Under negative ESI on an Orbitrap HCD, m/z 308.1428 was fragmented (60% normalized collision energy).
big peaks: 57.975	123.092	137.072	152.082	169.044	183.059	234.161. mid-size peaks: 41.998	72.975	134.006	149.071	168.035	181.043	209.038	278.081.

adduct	[M-H]-
formula	C15H23N3O2S
smiles	CCc1c(C)[nH]c(SCC(=O)NC2CCCCC2)nc1=O
